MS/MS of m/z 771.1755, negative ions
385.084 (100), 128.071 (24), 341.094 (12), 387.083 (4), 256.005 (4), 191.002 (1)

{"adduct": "[2M-H]-", "formula": "C17H17F3N2O3S", "fragments": "128.071 C6H10NO2-", "rdbe": "9", "smiles": "O=C(O)C1CCCN(C(=O)CCc2nc3cc(C(F)(F)F)ccc3s2)C1", "instrument": "Bruker timsTOF Pro 2", "collision_energy": "stepped 20/40/60 eV", "ccs": "255.1"}
